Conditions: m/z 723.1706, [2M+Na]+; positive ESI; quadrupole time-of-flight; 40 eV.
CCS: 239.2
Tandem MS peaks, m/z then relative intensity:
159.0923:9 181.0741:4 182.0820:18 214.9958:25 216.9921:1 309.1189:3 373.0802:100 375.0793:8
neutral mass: 350.0901
formula: C17H16F2N2O2S
smiles: CCN(c1ccc2[nH]ccc2c1)S(=O)(=O)Cc1c(F)cccc1F
